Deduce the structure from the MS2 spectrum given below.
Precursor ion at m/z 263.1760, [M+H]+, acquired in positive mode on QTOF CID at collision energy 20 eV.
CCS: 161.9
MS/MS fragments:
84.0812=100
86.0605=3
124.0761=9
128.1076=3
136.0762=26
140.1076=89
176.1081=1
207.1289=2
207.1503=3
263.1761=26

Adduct [M+H]+ -> M = 263.1760 - 1.0073 = 262.1687 Da
Candidate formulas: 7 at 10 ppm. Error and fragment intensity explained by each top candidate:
C12H23FN2O3 -2.1 ppm, 83%
C15H22N2O2 +2.3 ppm, 99%
C10H23ClN6 +5.5 ppm, 44%
C8H19FN8O +8.2 ppm, 88%
Fragments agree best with C15H22N2O2, which has 6 rings plus double bonds and a +2.3 ppm error.
Which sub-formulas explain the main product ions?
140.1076 C8H14NO+, loss of C7H9NO
136.0762 C8H10NO+, loss of C7H13NO
128.1076 C7H14NO+, loss of C8H9NO
124.0761 C7H10NO+, loss of C8H13NO
86.0605 C4H8NO+, loss of C11H15NO
84.0812 C5H10N+, loss of C10H13NO2; tetrahydropyridinium (piperidine type)
We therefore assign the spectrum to CCC(=O)N1CCC(Nc2cccc(OC)c2)CC1, a compound of formula C15H22N2O2.
